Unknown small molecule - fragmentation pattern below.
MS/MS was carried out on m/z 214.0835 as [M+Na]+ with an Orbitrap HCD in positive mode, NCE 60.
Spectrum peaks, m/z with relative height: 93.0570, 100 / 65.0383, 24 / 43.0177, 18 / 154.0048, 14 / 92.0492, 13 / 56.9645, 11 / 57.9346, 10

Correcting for [M+Na]+, the parent compound comes out at 214.0835 - 22.9892 = 191.0943 Da.
5 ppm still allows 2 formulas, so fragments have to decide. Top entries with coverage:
C11H13NO2 -1.8 ppm, 82%
C6H14ClN5 +2.6 ppm, 0%
Fragment-based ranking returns C11H13NO2; error = -1.8 ppm, RDBE = 6.
Identify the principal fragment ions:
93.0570 C6H7N+, loss of C5H6NaO2
92.0492 C6H6N+, loss of C5H7NaO2
Note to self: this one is O=C(O)c1ccccc1N1CCCC1, C11H13NO2.
